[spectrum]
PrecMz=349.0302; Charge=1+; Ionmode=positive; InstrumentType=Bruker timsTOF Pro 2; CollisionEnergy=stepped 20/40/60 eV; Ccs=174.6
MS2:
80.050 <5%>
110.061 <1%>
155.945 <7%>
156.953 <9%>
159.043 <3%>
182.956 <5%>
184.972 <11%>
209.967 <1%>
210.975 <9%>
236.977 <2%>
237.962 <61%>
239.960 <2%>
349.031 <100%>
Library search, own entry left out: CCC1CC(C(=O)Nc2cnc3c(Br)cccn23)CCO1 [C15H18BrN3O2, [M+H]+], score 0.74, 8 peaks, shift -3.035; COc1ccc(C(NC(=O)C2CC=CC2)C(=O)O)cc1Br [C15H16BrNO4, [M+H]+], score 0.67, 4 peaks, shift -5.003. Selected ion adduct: [M+H]+. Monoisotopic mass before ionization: 348.0222. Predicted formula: C14H13BrN4O2. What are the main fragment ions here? 237.962 C8H5BrN3O+; 80.050 C5H6N+. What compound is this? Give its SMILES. N#CC1(C(=O)Nc2cnc3c(Br)cccn23)CCOCC1.
